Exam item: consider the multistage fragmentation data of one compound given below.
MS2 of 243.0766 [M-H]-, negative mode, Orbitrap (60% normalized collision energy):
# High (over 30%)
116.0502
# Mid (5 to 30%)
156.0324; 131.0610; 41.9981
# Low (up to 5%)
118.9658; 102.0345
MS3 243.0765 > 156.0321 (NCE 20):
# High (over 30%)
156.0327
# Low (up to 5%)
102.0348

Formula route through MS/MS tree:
C13H11N2O3- -(C4H7O2)-> C9H4N2O-
{"formula": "C13H12N2O3", "smiles": "N#Cc1cccc(CN2C(=O)CCC2C(=O)O)c1"}
